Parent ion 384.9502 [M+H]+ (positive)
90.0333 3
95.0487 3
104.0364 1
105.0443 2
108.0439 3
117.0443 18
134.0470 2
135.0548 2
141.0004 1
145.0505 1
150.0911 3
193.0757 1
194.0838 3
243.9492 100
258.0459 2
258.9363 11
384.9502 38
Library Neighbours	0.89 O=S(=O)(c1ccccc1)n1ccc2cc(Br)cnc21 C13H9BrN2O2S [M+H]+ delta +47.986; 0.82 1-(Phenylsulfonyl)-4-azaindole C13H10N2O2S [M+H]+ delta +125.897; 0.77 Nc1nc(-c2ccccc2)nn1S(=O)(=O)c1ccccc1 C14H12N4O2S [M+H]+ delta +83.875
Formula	C13H9IN2O2S
Fragments	243.9492 C7H5IN2+; 117.0443 C7H5N2+
Groups	benzene ring, pyridine
Smiles	O=S(=O)(c1ccccc1)n1c(I)cc2cccnc21
Instrument	Orbitrap ID-X
Collision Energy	stepped or merged NCE 20/30/60
